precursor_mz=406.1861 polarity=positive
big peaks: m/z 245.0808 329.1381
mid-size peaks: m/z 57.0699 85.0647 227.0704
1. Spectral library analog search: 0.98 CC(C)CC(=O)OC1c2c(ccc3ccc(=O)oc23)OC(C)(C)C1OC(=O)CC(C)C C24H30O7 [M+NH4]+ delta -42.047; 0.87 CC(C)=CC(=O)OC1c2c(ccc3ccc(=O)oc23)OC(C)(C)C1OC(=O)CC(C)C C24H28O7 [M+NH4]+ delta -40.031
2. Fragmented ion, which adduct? [M+NH4]+
3. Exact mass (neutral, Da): 388.1522
4. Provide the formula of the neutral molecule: C21H24O7
5. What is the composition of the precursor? C21H28NO7+
6. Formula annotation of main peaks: 329.1381 C19H21O5+, 245.0808 C14H13O4+, 227.0704 C14H11O3+
7. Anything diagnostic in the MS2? 57.0699 = butyl cation
8. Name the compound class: Coumarins and derivatives / Pyranocoumarins
9. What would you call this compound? Visnadine
10. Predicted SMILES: CCC(C)C(=O)OC1C(OC(C)=O)c2c(ccc3ccc(=O)oc23)OC1(C)C
11. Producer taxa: Ammi visnaga, Ferulopsis hystrix
12. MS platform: Orbitrap ID-X
13. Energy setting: NCE 20%
